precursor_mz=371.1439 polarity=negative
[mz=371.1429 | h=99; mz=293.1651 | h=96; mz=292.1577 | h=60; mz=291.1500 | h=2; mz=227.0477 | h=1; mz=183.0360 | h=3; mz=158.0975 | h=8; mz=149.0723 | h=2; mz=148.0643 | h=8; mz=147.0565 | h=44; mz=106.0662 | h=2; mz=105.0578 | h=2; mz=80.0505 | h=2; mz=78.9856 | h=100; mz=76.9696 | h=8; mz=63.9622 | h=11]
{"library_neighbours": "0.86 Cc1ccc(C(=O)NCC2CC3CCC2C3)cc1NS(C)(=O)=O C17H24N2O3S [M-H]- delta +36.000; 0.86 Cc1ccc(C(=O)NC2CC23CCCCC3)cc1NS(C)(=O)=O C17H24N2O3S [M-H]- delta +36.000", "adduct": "[M-H]-", "neutral_mass": "372.1508", "formula": "C20H24N2O3S", "precursor_ion": "C20H23N2O3S-", "smiles": "Cc1ccc(C(=O)NC2CC(C)(C)c3ccccc32)cc1NS(C)(=O)=O", "name": "N-(3,3-dimethyl-2,3-dihydro-1H-inden-1-yl)-3-methanesulfonamido-4-methylbenzamide", "instrument": "Bruker timsTOF Pro 2", "collision_energy": "40 eV", "ccs": "198.9"}
